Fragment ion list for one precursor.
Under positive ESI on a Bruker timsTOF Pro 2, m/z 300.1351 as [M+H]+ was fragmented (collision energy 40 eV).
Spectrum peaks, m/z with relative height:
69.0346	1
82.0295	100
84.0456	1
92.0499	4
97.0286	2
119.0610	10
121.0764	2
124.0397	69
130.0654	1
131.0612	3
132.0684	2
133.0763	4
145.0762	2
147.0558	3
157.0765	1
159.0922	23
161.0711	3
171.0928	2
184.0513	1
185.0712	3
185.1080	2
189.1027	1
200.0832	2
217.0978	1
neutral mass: 299.1270
fragments: 185.0712 C11H9N2O+; 161.0711 C9H9N2O+; 159.0922 C10H11N2+; 133.0763 C8H9N2+; 124.0397 C6H6NO2+; 119.0610 C7H7N2+; 92.0499 C6H6N+; 82.0295 C4H4NO+
formula: C16H17N3O3
smiles: Cc1noc(C)c1C(=O)N1CC(C)C(=O)Nc2ccccc21
